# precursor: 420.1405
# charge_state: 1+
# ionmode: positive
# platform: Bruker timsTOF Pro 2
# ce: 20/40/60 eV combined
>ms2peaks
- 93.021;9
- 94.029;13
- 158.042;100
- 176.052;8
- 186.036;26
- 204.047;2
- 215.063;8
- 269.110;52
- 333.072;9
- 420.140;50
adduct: [M+H]+
neutral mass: 419.1326
precursor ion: C17H24F2N3O5S+
fragments: 333.072 C13H15F2N2O4S+; 269.110 C13H15F2N2O2+; 186.036 C8H6F2NO2+; 158.042 C7H6F2NO+; 94.029 C5H4NO+; 93.021 C5H3NO+
neutral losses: C4H9NO (morpholine) to 333.072
formula: C17H23F2N3O5S
rdbe: 7
groups: amide; sulfonamide; pyridine; piperidine; morpholine
name: 4-({1-[6-(2,2-difluoroethoxy)pyridine-2-carbonyl]piperidin-3-yl}sulfonyl)morpholine
smiles: O=C(c1cccc(OCC(F)F)n1)N1CCCC(S(=O)(=O)N2CCOCC2)C1
